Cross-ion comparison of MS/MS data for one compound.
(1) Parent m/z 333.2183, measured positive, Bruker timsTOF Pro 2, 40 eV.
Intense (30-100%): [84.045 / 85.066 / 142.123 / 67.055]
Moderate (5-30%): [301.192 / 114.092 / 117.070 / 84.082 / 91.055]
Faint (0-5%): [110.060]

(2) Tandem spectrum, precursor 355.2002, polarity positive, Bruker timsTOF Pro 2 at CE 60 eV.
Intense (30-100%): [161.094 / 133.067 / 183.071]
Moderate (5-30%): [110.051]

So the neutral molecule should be 332.2110 from 333.2183 as [M+H]+; 332.2110 from 355.2002 as [M+Na]+.
Formula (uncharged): C19H28N2O3. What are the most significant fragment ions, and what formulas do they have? from the [M+Na]+ precursor, 161.094 C9H14NaO+, 133.067 C9H9O+. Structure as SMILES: COCC(Cc1ccccc1)NC(=O)N1CC2(CCC2)OCC1C.
